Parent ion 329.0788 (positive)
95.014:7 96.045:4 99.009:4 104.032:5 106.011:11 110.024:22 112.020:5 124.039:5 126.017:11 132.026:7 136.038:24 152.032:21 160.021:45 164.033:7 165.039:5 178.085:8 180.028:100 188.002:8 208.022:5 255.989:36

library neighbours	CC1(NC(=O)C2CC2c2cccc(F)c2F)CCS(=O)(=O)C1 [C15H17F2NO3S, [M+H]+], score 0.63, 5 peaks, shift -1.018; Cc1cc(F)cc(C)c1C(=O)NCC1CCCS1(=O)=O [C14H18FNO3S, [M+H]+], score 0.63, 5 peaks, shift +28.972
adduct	[M+H]+
neutral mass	328.0705
candidate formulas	C13H19ClF2O3S (+1.1 ppm), C12H18ClFO7 (-3.0 ppm), C11H15F3N2O4S (+3.2 ppm), C22H10F2O (+4.7 ppm); 94 CHNOPSFCl formulas within 10 ppm
formula	C11H15F3N2O4S
precursor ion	C11H16F3N2O4S+
smiles	CCCN(CC(F)(F)F)C(=O)c1ccc(S(=O)(=O)NC)o1
instrument	Bruker timsTOF Pro 2
collision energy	40 eV
ccs	168.6
